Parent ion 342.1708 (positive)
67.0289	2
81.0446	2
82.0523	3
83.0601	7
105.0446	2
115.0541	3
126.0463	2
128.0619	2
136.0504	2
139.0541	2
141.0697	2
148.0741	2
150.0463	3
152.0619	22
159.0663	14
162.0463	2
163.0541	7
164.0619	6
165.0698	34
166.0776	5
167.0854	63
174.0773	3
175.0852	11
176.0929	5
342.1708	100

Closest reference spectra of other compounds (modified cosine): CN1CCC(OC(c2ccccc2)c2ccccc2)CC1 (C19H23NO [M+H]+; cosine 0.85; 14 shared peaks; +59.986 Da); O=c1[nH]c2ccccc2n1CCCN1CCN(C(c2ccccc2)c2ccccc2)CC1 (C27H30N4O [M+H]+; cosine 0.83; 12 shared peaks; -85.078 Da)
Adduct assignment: [M+H]+
Exact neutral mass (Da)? 341.1640
Formulas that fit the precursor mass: C15H26F3NO2S (-0.3 ppm), C21H19N5 (-1.5 ppm), C11H25FN5O4P (+2.1 ppm), C10H21F6N5O (-4.4 ppm); 21 CHNOPSFCl formulas within 5 ppm
What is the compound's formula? C21H19N5
Assign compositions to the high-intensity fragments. 167.0854 C13H11+; 165.0698 C13H9+; 159.0663 C8H7N4+
Structure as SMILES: Cc1nccn1-c1cc(NC(c2ccccc2)c2ccccc2)ncn1
MS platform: Orbitrap ID-X, MSn scans merged into one pseudo-MS2
CE: NCE 20/40/60 merged
